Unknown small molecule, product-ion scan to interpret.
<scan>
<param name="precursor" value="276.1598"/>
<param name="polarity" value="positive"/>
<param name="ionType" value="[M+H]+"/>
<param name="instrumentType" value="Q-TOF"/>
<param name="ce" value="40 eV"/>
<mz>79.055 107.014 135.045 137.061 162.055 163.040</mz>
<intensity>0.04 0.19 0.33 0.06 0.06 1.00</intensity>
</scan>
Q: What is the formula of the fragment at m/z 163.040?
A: C9H7O3+
Q: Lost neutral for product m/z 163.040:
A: C7H15N
Q: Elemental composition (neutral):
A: C16H21NO3
Q: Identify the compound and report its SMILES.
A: CCCN(CC1CC1)C(=O)c1ccc2c(c1)OCCO2
Q: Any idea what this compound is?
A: N-(cyclopropylmethyl)-N-propyl-2,3-dihydro-1,4-benzodioxine-6-carboxamide
